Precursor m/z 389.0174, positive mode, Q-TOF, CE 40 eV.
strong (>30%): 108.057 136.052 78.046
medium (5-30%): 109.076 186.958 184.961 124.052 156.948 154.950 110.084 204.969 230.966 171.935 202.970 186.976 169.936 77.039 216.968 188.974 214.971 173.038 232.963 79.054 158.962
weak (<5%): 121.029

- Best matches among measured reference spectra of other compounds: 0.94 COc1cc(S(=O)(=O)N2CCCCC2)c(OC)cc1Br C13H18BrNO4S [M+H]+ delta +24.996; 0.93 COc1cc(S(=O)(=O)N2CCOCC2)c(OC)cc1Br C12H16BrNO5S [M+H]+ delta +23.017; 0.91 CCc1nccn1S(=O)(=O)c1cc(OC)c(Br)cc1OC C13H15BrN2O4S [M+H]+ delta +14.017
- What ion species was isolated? [M+H]+
- Neutral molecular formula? C14H17BrN2O4S
- Which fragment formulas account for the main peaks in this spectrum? 202.970 C7H8BrO2+, 186.976 C7H8BrO+, 184.961 C7H6BrO+, 154.950 C6H4Br+, 136.052 C8H8O2+, 110.084 C6H10N2+, 109.076 C6H9N2+, 108.057 C7H8O+
- Annotated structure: CCc1nc(C)cn1S(=O)(=O)c1cc(OC)c(Br)cc1OC
